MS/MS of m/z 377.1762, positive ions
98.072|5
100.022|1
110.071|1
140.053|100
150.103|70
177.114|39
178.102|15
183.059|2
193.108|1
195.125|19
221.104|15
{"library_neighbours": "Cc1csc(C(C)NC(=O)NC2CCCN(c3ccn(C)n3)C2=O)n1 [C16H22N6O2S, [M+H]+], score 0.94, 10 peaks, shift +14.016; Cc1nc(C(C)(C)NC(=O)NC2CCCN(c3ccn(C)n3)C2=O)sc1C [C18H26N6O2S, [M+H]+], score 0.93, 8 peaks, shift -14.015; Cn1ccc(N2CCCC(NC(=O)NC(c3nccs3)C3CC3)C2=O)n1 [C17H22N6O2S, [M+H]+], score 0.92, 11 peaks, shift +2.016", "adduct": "[M+H]+", "neutral_mass": "376.1681", "formula": "C17H24N6O2S", "fragments": "221.104 C10H13N4O2+, 195.125 C9H15N4O+, 177.114 C9H13N4+, 150.103 C8H12N3+, 140.053 C7H10NS+", "groups": "lactam; urea; pyrazole; thiazole", "smiles": "Cc1csc(C(C)(C)NC(=O)NC2CCCN(c3ccn(C)n3)C2=O)n1", "instrument": "Bruker timsTOF Pro 2", "collision_energy": "40 eV", "ccs": "189.9"}
